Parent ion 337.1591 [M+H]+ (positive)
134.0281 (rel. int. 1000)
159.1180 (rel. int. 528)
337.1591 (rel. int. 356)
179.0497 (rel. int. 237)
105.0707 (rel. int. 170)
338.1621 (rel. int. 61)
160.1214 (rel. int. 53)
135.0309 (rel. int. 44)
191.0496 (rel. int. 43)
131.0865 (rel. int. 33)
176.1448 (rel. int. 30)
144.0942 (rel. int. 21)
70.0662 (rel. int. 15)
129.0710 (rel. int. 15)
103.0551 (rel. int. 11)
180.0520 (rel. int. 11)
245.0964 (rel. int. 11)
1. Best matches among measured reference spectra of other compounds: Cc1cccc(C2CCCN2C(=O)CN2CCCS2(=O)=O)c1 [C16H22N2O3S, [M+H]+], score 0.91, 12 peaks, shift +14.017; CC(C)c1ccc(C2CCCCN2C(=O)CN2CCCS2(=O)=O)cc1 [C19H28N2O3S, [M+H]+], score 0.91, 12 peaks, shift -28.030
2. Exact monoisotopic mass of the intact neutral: 336.1508
3. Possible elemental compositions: C17H24N2O3S (+3.2 ppm), C17H27ClF2S (+8.4 ppm), C8H23F2N6O4P (+9.5 ppm), C17H21FN2O4 (+9.8 ppm); 49 CHNOPSFCl formulas within 10 ppm
4. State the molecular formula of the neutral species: C17H24N2O3S
5. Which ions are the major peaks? 159.1180 C12H15+; 134.0281 C4H8NO2S+; 105.0707 C8H9+
6. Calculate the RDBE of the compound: 7
7. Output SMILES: Cc1ccc(C2CCCCN2C(=O)CN2CCCS2(=O)=O)cc1
8. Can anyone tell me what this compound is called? 2-{2-[2-(4-methylphenyl)piperidin-1-yl]-2-oxoethyl}-1lambda6,2-thiazolidine-1,1-dione
9. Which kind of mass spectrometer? Bruker timsTOF Pro 2
10. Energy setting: stepped 20/40/60 eV
11. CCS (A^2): 179.5
